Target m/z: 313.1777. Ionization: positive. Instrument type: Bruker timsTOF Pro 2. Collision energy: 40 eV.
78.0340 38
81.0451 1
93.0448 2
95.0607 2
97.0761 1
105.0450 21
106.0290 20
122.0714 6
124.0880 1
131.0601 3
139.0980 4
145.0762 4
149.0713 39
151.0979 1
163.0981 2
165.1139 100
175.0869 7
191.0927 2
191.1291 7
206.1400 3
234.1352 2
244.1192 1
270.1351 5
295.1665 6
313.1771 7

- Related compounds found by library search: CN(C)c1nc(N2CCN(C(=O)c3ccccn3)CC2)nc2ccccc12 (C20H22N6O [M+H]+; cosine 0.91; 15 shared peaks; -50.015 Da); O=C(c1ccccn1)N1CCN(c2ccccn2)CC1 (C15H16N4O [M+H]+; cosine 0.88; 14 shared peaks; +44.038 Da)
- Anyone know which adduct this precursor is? [M+H]+
- Candidate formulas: C16H20N6O (+1.8 ppm), C15H25ClN4O (-4.1 ppm), C15H27F3OS (-9.8 ppm); 31 CHNOPSFCl formulas within 10 ppm
- Molecular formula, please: C16H20N6O
- Assigned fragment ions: 295.1665 C16H19N6+; 191.1291 C10H15N4+; 175.0869 C10H11N2O+; 165.1139 C8H13N4+; 149.0713 C8H9N2O+; 106.0290 C6H4NO+; 105.0450 C6H5N2+; 78.0340 C5H4N+
- Characteristic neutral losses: H2O (water) to 295.1665
- What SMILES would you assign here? CN(C)c1nccc(N2CCN(C(=O)c3ccccn3)CC2)n1
